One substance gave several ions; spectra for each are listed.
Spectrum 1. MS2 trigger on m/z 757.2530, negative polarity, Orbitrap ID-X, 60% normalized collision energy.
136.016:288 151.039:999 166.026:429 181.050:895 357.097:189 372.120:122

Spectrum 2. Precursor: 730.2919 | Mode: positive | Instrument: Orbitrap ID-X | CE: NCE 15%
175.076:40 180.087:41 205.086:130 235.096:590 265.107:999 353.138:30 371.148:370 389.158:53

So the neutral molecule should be 712.2548 from 757.2530 as [M+HCOO]-, 712.2581 from 730.2919 as [M+NH4]+.
1. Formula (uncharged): C33H44O17
2. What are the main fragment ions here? from the [M+NH4]+ precursor, 389.158 C21H25O7+, 371.148 C21H23O6+, 265.107 C14H17O5+, 235.096 C13H15O4+, 205.086 C12H13O3+
3. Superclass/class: Lignan glycosides
4. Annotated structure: COc1cc(C2OCC3C(c4cc(OC)c(OC5OC(CO)C(O)C(O)C5O)c(OC)c4)OCC23)ccc1OC1OC(CO)C(O)C(O)C1O
5. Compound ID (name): (+)-Medioresinol Di-O-
6. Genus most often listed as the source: Eleutherococcus
